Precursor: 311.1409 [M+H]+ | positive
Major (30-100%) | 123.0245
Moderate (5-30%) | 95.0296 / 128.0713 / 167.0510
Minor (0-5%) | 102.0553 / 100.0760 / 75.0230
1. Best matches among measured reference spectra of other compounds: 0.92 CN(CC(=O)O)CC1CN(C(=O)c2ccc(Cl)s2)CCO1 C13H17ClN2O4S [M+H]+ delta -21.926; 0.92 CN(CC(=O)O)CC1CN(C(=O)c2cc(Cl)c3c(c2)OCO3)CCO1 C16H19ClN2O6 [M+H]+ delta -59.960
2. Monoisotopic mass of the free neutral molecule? 310.1329
3. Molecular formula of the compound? C15H19FN2O4
4. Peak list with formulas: 167.0510 C9H8FO2+; 128.0713 C6H10NO2+; 123.0245 C7H4FO+; 95.0296 C6H4F+
5. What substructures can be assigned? carboxylic acid; amide; tertiary amine; benzene ring; morpholine; aryl fluoride
6. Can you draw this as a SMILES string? N1(C(=O)c2ccc(F)cc2)CCOC(CN(C)CC(=O)O)C1
7. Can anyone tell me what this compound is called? 2-({[4-(4-fluorobenzoyl)morpholin-2-yl]methyl}(methyl)amino)acetic acid
8. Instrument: Bruker timsTOF Pro 2
9. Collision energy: 40 eV
10. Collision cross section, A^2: 167.5
